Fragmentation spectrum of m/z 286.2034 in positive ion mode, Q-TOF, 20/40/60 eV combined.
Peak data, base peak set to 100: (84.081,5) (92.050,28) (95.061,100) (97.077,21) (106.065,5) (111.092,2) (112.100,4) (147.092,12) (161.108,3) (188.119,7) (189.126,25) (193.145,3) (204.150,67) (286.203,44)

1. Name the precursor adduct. [M+H]+
2. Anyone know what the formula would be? C16H23N5
3. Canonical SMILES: CC1CN(Cc2cccnc2)CCN1Cc1nccn1C
